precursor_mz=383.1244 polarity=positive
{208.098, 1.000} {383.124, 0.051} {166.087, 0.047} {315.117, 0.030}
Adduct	[M+H]+
Formula	C18H20F2N2O3S
Precursor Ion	C18H21F2N2O3S+
Smiles	O=C(CCN1C(=O)C2CCCCC2C1=O)Nc1ccccc1SC(F)F
Instrument	Bruker timsTOF Pro 2
Collision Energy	20 eV
Ccs	188.0
